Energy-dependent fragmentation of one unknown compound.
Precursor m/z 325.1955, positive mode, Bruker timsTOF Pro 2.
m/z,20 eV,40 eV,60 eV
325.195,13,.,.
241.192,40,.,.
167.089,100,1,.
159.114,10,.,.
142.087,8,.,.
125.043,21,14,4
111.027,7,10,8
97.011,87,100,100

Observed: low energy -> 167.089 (C10H15S+) base peak; high energy -> 97.011 (C5H5S+) base peak.
adduct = [M+H]+
formula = C17H28N2O2S
smiles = CCC(CC)C(NC(=O)N1CC(C(C)(C)O)C1)c1cccs1
name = N-[2-ethyl-1-(thiophen-2-yl)butyl]-3-(2-hydroxypropan-2-yl)azetidine-1-carboxamide
